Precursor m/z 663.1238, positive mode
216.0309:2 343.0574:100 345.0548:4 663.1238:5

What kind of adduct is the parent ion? [2M+Na]+. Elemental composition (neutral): C14H13ClN4O3. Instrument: Bruker timsTOF Pro 2. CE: stepped 20/40/60 eV. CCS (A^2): 249.6.
